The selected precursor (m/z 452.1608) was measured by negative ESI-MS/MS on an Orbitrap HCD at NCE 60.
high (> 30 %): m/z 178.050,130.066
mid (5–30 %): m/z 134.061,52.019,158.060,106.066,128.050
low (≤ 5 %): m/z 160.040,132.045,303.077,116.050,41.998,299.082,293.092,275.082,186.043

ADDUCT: [M-H]-
FORMULA: C27H23N3O4
FRAGMENTS: 134.061 C8H8NO-; 130.066 C9H8N-; 52.019 C3H2N-
SMILES: Cc1ccccc1NC(=O)C1CCc2ccccc2N1C(=O)c1ccc2c(c1)C(=O)N(C)C2=O
